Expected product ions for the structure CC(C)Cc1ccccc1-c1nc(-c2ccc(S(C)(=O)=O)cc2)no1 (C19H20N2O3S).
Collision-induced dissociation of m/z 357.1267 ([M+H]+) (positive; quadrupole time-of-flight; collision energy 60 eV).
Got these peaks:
peak_mz;abundance
91.0553;57
115.0550;67
117.0703;26
127.0548;204
128.0625;999
141.0705;52
143.0863;189
Ion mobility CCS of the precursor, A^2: 189.9
